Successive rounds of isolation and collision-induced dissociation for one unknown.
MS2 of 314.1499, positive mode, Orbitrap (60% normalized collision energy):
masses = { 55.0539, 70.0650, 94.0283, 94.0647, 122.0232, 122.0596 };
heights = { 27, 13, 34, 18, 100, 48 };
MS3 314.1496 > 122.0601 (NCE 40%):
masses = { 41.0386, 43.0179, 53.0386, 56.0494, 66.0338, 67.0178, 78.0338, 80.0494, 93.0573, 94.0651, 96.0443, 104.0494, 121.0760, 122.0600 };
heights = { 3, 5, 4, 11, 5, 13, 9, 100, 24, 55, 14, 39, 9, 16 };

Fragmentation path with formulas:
C17H20N3O3+ -(C10H12N2O2)-> C7H8NO+
1. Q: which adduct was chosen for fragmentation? [M+H]+
2. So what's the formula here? C17H19N3O3
3. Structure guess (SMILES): O=C(NCC(O)c1ccccn1)c1ccnc(OCC2CC2)c1
